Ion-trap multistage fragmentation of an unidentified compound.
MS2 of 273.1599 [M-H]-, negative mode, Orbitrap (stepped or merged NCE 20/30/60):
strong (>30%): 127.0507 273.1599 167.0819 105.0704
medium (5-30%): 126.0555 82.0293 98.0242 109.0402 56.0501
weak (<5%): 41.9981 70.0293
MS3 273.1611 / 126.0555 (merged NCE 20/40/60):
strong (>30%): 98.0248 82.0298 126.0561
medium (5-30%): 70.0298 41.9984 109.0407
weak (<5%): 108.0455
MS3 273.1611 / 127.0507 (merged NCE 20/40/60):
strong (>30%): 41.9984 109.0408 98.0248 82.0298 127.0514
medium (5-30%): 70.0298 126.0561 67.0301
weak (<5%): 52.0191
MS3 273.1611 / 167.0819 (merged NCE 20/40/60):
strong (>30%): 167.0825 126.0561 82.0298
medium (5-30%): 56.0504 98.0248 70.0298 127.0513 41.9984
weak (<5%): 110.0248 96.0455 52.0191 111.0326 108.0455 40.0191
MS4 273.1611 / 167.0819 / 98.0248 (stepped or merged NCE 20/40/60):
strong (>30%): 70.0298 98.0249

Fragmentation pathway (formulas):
C16H21N2O2-, minus C10H13N gives C6H8NO2-
C16H21N2O2-, minus C11H14 gives C5H7N2O2-
C16H21N2O2-, minus C8H10 gives C8H11N2O2-, minus C4H7N gives C4H4NO2-
FORMULA: C16H22N2O2
SMILES: c1cccc(C)c1CC(C)(C)NC(=O)C1CCC(=O)N1
NAME: N-[2-methyl-1-(2-methylphenyl)propan-2-yl]-5-oxopyrrolidine-2-carboxamide
